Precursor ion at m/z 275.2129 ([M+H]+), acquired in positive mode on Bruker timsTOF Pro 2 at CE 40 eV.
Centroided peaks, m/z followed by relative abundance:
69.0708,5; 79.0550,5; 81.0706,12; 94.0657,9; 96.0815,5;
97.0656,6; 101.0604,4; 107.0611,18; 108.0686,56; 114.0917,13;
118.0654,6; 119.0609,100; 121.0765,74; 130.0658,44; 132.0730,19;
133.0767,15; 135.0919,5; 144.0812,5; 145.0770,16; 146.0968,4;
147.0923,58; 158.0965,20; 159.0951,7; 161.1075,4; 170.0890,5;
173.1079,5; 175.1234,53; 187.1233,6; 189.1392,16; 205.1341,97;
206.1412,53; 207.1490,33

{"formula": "C17H26N2O", "groups": "alcohol, aniline nitrogen, benzene ring, piperidine, prenyl", "smiles": "CC(C)=CCNc1ccccc1N1CCC(CO)CC1", "name": "(1-{2-[(3-methylbut-2-en-1-yl)amino]phenyl}piperidin-4-yl)methanol"}
